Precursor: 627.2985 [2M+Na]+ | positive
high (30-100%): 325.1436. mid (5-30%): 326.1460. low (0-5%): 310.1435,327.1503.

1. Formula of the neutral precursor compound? C16H19FN4O
2. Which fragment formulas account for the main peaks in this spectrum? 325.1436 C16H19FN4NaO+
3. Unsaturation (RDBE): 9
4. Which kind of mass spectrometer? Bruker timsTOF Pro 2
5. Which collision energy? 20 eV
6. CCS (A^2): 254.9
